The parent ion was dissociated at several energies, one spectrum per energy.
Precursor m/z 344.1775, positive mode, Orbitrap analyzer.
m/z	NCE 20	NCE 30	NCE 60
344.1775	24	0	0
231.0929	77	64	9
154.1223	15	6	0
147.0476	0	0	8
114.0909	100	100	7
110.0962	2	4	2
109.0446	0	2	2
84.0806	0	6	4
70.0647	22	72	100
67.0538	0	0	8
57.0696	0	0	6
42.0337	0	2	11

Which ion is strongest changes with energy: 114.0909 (C6H12NO+) at the low end, 70.0647 (C4H8N+) at the high end.
Q: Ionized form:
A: [M+H]+
Q: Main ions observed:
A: 231.0929 C13H12FN2O+; 154.1223 C9H16NO+; 114.0909 C6H12NO+; 70.0647 C4H8N+; 42.0337 C2H4N+
Q: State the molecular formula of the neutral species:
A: C19H22FN3O2
Q: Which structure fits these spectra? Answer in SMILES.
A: O=C(NCC1CCN1C1CCOCC1)c1cc(F)c2ncccc2c1
